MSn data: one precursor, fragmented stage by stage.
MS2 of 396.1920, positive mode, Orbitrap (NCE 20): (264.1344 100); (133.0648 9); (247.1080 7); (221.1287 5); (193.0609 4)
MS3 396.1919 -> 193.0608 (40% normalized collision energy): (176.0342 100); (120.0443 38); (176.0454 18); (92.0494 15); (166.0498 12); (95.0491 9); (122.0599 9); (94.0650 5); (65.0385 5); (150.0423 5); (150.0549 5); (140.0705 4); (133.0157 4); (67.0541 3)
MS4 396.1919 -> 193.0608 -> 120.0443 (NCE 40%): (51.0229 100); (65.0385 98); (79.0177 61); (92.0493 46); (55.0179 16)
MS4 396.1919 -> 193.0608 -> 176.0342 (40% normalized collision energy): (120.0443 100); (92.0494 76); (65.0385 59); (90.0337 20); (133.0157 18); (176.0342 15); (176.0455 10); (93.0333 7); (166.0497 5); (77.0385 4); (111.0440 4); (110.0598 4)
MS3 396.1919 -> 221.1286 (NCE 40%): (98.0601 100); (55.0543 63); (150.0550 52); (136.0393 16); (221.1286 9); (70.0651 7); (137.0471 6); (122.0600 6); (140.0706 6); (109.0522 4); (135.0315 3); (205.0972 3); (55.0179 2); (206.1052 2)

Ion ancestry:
C22H26N3O4+ -(C13H17NO)-> C9H9N2O3+ -(C2H3NO2)-> C7H6NO+
C22H26N3O4+ -(C13H17NO)-> C9H9N2O3+ -(H3N)-> C9H6NO3+
C22H26N3O4+ -(C10H9NO2)-> C12H17N2O2+
ADDUCT	[M+H]+
FORMULA	C22H25N3O4
SMILES	COc1ccc(C(=O)N2CCCC2)cc1NC(=O)NC1c2ccccc2CC1O
